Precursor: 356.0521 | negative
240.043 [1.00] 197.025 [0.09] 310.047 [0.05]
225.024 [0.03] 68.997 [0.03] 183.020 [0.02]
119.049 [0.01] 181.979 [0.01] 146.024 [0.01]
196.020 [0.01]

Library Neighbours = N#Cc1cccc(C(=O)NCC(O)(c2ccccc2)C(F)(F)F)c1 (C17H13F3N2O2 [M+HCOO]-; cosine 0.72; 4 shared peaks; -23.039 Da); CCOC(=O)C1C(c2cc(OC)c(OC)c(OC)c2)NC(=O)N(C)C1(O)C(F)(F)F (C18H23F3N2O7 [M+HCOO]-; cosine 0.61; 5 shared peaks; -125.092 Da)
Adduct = [M+HCOO]-
Neutral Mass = 311.0536
Formula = C12H13ClF3NO3
Neutral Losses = CH2O2 (formic acid from the adduct) to 310.047
Rdbe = 5
Smiles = COc1cc(C(=O)N(C)CC(O)C(F)(F)F)ccc1Cl
Instrument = Bruker timsTOF Pro 2
Collision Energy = stepped 20/40/60 eV
Ccs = 169.8
